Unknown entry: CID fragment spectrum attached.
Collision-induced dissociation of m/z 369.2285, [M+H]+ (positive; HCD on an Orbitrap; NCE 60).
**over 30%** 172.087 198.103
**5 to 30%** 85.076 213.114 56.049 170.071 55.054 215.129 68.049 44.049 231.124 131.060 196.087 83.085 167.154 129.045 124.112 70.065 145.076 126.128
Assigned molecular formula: C21H28N4O2
Structure, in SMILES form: CCOC(=O)c1nc(N2CCN(C3CCCCC3)CC2)c2ccccc2n1
